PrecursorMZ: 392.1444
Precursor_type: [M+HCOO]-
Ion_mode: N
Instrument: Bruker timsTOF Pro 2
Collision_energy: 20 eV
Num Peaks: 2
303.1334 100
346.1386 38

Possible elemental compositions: C15H20F3N3O3 (+1.5 ppm), C13H17F4N7 (-5.6 ppm), C8H26ClN9S2 (+6.0 ppm); 62 CHNOPSFCl formulas within 10 ppm
MolecularFormula: C15H20F3N3O3
Annotation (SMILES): CC(C)Oc1ccc(CNC(=O)C(C)NC(N)=O)c(C(F)(F)F)c1
